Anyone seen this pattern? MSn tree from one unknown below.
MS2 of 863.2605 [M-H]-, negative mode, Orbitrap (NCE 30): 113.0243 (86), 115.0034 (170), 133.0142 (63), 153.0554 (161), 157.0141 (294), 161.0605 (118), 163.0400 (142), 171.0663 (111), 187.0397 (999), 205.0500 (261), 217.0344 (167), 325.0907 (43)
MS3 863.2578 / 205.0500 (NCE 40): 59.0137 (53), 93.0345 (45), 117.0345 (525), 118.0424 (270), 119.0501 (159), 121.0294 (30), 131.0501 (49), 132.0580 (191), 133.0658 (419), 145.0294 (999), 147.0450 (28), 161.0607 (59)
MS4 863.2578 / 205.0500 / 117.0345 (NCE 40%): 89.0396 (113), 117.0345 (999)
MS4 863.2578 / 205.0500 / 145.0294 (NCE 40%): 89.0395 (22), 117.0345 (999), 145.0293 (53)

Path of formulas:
C40H47O21-, minus C29H38O17 gives C11H9O4-, minus C3H4O3 gives C8H5O-
C40H47O21-, minus C29H38O17 gives C11H9O4-, minus C2H4O2 gives C9H5O2-
FORMULA	C40H48O21
CLASS	Carboxylic acids and derivatives / Pentacarboxylic acids and derivatives
SMILES	CC(C)CC1(C(=O)OCc2ccc(OC3OC(CO)C(O)C(O)C3O)cc2)CC(=O)OC(C(=O)O)CC(=O)OCC2OC(O1)C(OC(=O)C=Cc1ccc(O)cc1)C(O)C2O
